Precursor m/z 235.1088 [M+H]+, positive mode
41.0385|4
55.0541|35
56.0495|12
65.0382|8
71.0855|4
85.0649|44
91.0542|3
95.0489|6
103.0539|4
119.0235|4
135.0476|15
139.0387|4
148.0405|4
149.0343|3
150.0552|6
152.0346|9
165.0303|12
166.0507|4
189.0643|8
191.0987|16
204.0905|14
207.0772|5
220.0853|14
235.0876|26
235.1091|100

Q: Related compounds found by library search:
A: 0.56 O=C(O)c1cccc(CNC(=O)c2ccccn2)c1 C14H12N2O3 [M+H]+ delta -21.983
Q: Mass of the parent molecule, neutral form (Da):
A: 234.1004
Q: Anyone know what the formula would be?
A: C12H14N2O3
Q: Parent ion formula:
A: C12H15N2O3+
Q: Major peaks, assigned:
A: 220.0853 C11H12N2O3+, 204.0905 C11H12N2O2+, 55.0541 C4H7+
Q: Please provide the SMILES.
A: CC(C)(C)Cc1noc2ncc(C(=O)O)cc12
Q: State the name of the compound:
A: 3-(2,2-dimethylpropyl)-[1,2]oxazolo[5,4-b]pyridine-5-carboxylic acid
Q: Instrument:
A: Orbitrap ID-X
Q: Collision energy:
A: NCE 20/30/60 merged
